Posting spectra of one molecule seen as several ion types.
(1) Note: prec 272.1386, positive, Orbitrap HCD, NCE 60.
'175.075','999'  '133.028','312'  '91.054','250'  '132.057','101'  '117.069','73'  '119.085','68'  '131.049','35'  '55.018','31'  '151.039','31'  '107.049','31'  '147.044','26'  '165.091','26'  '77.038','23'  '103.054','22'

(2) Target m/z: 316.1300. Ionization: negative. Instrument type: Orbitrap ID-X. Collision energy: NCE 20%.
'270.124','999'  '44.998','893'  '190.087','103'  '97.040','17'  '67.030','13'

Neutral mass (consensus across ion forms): 271.1313 from 272.1386 as [M+H]+; 271.1318 from 316.1300 as [M+HCOO]-
formula	C15H17N3O2
fragments	from the [M+HCOO]- precursor, 270.124 C15H16N3O2-; 190.087 C11H12NO2-
smiles	c1cc2c(cc1C(=O)NCc1ccn[nH]1)C(C)(C)CO2
